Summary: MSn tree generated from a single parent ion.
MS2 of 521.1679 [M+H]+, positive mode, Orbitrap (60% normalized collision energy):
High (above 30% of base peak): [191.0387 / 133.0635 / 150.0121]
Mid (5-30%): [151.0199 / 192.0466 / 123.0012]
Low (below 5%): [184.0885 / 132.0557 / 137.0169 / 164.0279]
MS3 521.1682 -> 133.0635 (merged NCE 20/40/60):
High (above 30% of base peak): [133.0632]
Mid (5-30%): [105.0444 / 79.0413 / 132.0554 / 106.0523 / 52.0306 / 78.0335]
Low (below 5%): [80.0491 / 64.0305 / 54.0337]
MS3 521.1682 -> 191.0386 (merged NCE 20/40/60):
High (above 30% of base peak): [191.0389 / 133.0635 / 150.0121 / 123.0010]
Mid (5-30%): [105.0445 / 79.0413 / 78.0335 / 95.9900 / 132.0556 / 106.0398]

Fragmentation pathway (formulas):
C27H29N4O3S2+ -(C19H22O3S)-> C8H7N4S+
{"formula": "C27H28N4O3S2", "smiles": "Cc1cc(OCc2nnc(SC3CCCC3)n2-c2cccnc2)ccc1-c1ccc(S(C)(=O)=O)cc1"}
